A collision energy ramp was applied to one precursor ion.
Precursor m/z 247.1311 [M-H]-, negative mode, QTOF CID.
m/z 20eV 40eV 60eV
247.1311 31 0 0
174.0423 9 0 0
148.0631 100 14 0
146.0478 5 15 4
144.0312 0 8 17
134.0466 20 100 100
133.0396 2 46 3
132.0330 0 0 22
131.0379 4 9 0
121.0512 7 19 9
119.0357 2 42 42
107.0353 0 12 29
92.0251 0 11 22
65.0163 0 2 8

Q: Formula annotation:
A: C11H16N6O
Q: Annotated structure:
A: CCC(C)NC(=O)Cn1cnc2c(N)ncnc21
Q: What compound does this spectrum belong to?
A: 2-(6-amino-9H-purin-9-yl)-N-(butan-2-yl)acetamide
